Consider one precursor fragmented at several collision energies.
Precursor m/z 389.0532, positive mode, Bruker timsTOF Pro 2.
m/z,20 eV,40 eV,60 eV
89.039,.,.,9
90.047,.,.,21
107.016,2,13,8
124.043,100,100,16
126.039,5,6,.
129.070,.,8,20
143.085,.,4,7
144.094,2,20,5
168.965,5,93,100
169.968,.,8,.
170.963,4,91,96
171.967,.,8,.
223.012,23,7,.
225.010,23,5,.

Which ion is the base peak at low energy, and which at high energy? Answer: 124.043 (C3H10NO2S+) and 168.965 (C7H6Br+), respectively.
- What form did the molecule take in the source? [M+H]+
- Deduce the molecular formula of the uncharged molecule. C15H21BrN2O3S
- Please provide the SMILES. CS(=O)(=O)CCNC(=O)NC(c1ccc(Br)cc1)C1CCC1
- Identify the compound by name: 1-[(4-bromophenyl)(cyclobutyl)methyl]-3-(2-methanesulfonylethyl)urea
